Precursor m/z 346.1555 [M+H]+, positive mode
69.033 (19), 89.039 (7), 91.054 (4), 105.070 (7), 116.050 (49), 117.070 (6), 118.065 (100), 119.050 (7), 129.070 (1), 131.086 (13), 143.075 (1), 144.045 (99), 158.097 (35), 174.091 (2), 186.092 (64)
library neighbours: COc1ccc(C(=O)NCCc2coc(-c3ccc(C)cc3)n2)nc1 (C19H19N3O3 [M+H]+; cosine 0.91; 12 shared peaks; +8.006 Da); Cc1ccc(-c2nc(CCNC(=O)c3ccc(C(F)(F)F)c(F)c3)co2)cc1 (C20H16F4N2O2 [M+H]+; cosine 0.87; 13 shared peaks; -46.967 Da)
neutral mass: 345.1477
formula: C21H19N3O2
fragments: 186.092 C12H12NO+, 144.045 C9H6NO+, 118.065 C8H8N+
groups: amide; nitrile; benzene ring
smiles: Cc1ccc(-c2nc(CCNC(=O)c3cc(C#N)ccc3C)co2)cc1
name: 5-cyano-2-methyl-N-{2-[2-(4-methylphenyl)-1,3-oxazol-4-yl]ethyl}benzamide
instrument: Bruker timsTOF Pro 2
collision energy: 40 eV
ccs: 189.6
